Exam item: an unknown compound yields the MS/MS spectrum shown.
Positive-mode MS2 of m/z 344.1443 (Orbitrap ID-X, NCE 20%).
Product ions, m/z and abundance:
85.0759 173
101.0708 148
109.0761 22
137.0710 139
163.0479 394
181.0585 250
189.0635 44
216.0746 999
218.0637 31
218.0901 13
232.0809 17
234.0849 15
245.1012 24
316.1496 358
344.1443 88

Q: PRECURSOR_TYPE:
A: [M+H]+
Q: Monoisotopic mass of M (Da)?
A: 343.1368
Q: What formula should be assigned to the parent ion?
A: C13H17F3N7O+
Q: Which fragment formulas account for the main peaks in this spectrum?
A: 316.1496 C12H17F3N7+; 163.0479 C6H6F3N2+; 85.0759 C4H9N2+
Q: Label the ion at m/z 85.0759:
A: C4H9N2+
Q: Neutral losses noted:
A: CO (carbon monoxide) to 316.1496
Q: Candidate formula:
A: C13H16F3N7O
Q: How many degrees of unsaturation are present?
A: 8
Q: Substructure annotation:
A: lactam, tertiary amine, piperazine, pyrazole, trifluoromethyl
Q: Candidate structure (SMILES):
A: Cn1nc(Cn2cc(CN3CCNC(=O)C3)nn2)cc1C(F)(F)F
